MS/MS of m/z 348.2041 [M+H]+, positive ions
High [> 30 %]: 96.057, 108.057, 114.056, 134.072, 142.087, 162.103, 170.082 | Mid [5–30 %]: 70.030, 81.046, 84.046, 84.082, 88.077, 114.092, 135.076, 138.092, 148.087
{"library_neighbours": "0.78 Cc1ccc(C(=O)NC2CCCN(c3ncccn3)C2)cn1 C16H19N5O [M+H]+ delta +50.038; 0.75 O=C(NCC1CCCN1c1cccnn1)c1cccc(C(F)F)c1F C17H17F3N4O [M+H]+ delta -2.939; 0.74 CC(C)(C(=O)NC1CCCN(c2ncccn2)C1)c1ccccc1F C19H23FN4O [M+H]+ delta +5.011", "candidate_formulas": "C14H26FN5O4 (-0.2 ppm), C17H25N5O3 (+3.1 ppm), C11H26N9O2P (+6.1 ppm); 24 CHNOPSFCl formulas within 10 ppm", "formula": "C17H25N5O3", "fragments": "170.082 C8H12NO3+, 162.103 C9H12N3+, 142.087 C7H12NO2+, 134.072 C7H8N3+, 114.056 C5H8NO2+, 108.057 C5H6N3+, 96.057 C4H6N3+, 84.082 C5H10N+", "groups": "amide; piperidine; morpholine", "smiles": "O=C(CCC(=O)N1CCC(Nc2cccnn2)CC1)N1CCOCC1", "instrument": "Bruker timsTOF Pro 2", "collision_energy": "60 eV", "ccs": "178.5"}
